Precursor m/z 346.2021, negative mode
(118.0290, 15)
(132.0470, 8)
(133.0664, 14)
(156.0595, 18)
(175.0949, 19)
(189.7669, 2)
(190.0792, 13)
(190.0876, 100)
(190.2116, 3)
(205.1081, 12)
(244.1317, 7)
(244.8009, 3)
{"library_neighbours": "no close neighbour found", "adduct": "[M-H]-", "neutral_mass": "347.2097", "formula": "C20H29NO4", "precursor_ion": "C20H28NO4-", "fragments": "190.0876 C11H12NO2-, 156.0595 C11H8O-, 133.0664 C9H9O-, 118.0290 C7H4NO-", "groups": "carboxylic acid, amide, benzene ring, piperidine", "smiles": "CC(C)COc1ccc(C(C)(C)C(=O)N2CCC(C(=O)O)CC2)cc1", "instrument": "Bruker timsTOF Pro 2", "collision_energy": "60 eV", "ccs": "198.5"}
